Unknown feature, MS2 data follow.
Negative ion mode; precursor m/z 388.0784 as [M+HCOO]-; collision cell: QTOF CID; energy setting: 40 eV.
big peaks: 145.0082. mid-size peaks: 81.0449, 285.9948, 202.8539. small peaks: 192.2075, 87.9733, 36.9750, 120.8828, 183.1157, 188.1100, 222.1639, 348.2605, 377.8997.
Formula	C14H15F2N3O3S
Smiles	c1cc(S(=O)(=O)N2CC(O)CC2c2cc(F)ccc2F)n(C)n1
Name	5-(2,5-difluorophenyl)-1-[(1-methyl-1H-pyrazol-5-yl)sulfonyl]pyrrolidin-3-ol
